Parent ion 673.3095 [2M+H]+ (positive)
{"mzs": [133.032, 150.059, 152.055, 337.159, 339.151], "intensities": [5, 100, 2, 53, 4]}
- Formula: C17H24N2O3S
- Propose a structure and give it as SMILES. O=C(NCC1CC(c2ccccc2)C1)NC1CCCS(=O)(=O)C1
- Which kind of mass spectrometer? Bruker timsTOF Pro 2
- CE: stepped 20/40/60 eV
- CCS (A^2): 255.2
